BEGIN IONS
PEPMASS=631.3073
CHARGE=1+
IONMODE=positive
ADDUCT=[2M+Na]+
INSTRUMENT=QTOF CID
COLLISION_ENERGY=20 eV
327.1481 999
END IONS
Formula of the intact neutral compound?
C17H21FN2O2
Give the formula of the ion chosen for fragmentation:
C34H42F2N4NaO4+
Assign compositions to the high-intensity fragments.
327.1481 C17H21FN2NaO2+
